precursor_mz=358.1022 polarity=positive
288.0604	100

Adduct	[M+H]+
Formula	C18H16FN3O2S
Precursor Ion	C18H17FN3O2S+
Fragments	288.0604 C14H11FN3OS+
Smiles	CCCC(=O)Nc1nc2ccc(NC(=O)c3ccccc3F)cc2s1
Instrument	Orbitrap ID-X
Collision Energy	NCE 30
